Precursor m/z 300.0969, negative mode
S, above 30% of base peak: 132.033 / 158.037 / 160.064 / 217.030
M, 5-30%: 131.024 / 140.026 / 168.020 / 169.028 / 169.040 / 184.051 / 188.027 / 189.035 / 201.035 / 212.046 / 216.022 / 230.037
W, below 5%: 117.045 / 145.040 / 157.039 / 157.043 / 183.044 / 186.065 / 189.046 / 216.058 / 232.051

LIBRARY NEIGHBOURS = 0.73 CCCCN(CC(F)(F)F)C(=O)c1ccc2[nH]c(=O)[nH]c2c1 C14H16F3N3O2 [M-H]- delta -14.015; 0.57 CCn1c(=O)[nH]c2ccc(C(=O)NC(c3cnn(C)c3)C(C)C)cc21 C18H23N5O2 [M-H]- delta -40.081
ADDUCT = [M-H]-
CANDIDATE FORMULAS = C13H14F3N3O2 (+1.2 ppm), C16H16FN3S (-2.4 ppm), C8H15ClF3N7 (+4.1 ppm), C10H23NO5S2 (+8.0 ppm), C19H12FN3 (+8.8 ppm); 36 CHNOPSFCl formulas within 10 ppm
FORMULA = C13H14F3N3O2
FRAGMENTS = 230.037 C11H5FN3O2-; 168.020 C9H2N3O-; 160.064 C9H8N2O-; 132.033 C7H4N2O-; 131.024 C7H3N2O-
GROUPS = amide; benzene ring; imidazole; trifluoromethyl
SMILES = c1c(C(=O)N(C)CC(F)(F)F)ccc2c1[nH]c(=O)n2CC
NAME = 1-ethyl-N-methyl-2-oxo-N-(2,2,2-trifluoroethyl)-2,3-dihydro-1H-1,3-benzodiazole-5-carboxamide
INSTRUMENT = Bruker timsTOF Pro 2
COLLISION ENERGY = 60 eV
CCS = 167.8
